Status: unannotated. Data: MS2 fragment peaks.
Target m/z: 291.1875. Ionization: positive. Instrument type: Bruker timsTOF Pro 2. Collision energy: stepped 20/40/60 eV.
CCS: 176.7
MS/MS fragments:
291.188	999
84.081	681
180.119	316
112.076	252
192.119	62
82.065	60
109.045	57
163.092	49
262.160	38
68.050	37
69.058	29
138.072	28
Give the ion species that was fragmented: [M+H]+. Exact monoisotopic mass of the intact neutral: 290.1794. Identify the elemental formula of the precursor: C17H24FN2O+. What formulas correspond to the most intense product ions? 192.119 C12H15FN+, 180.119 C11H15FN+, 112.076 C6H10NO+, 84.081 C5H10N+, 82.065 C5H8N+. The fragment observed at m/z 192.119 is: C12H15FN+. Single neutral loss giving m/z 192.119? C5H9NO. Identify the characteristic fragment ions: 109.045 = fluorobenzyl. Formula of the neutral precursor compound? C17H23FN2O. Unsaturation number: 7. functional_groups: amide; secondary amine; benzene ring; pyrrolidine; aryl fluoride. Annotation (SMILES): CC1CC(c2ccc(F)cc2)CN1C(=O)C1(C)CCNC1.
